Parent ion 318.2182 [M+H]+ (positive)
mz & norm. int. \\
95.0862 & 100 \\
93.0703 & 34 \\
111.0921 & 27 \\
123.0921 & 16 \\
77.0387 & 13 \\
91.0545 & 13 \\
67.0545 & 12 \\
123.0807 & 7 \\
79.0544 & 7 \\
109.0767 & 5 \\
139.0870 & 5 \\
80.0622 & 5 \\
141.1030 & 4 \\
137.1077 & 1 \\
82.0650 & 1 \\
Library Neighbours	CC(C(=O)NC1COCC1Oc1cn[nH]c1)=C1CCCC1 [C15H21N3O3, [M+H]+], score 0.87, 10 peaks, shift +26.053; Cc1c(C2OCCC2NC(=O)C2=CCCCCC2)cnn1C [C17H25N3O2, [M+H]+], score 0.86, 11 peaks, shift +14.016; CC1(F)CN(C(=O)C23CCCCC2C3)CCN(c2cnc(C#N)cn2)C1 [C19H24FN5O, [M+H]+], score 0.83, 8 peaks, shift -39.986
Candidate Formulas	C11H27N9S (-0.3 ppm), C18H27N3O2 (+1.9 ppm), C17H32ClNO2 (-3.9 ppm), C15H31N3O2S (-8.7 ppm), C13H25F2N7 (-9.5 ppm); 12 CHNOPSFCl formulas within 10 ppm
Formula	C18H27N3O2
Precursor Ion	C18H28N3O2+
Fragments	111.0921 C6H11N2+; 95.0862 C7H11+; 93.0703 C7H9+
Smiles	Cc1nn(C)c(C)c1C1OCCC1NC(=O)C1=CCCCCC1
Name	N-[(2R,3S)-2-(1,3,5-trimethyl-1H-pyrazol-4-yl)oxolan-3-yl]cyclohept-1-ene-1-carboxamide
Instrument	Bruker timsTOF Pro 2
Collision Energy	60 eV
Ccs	182.4
